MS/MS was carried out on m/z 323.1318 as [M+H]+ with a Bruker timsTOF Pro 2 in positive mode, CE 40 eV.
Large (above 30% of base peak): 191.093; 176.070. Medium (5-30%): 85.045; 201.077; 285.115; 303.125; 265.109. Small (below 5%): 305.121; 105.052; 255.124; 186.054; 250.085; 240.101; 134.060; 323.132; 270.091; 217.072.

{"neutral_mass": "322.1241", "formula": "C15H16F2N4O2", "rdbe": "9", "smiles": "COc1ccccc1-c1nnc(NC(=O)C2CCC(F)(F)C2)[nH]1", "name": "3,3-difluoro-N-[5-(2-methoxyphenyl)-4H-1,2,4-triazol-3-yl]cyclopentane-1-carboxamide"}
